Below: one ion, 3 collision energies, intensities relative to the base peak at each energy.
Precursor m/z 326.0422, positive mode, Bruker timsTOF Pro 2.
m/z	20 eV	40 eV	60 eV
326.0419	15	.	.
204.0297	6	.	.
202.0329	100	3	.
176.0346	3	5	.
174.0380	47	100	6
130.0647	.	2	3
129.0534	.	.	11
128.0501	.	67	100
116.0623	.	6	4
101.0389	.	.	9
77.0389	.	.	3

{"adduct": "[M+H]+", "fragments": "174.0380 C10H8NS+; 128.0501 C9H6N+", "formula": "C16H11N3OS2", "smiles": "c1ccc2nc(SCc3nc(-c4cccs4)no3)ccc2c1"}
